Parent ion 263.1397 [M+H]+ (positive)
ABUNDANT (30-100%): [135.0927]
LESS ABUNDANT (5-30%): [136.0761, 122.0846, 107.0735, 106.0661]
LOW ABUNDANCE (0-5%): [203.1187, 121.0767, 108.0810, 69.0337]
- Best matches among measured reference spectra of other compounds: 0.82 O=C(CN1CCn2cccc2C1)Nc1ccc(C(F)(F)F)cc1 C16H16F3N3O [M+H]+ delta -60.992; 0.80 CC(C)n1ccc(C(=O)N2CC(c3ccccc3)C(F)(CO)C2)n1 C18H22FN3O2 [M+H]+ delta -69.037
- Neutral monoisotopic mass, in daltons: 262.1317
- Molecular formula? C14H18N2O3
- Assign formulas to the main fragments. 135.0927 C8H11N2+; 122.0846 C7H10N2+; 106.0661 C7H8N+
- Connectivity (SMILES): COC(=O)CNc1cc(NC(=O)C2CC2)ccc1C
- Instrument: Bruker timsTOF Pro 2
- Collision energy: 40 eV
- Collision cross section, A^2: 163.4
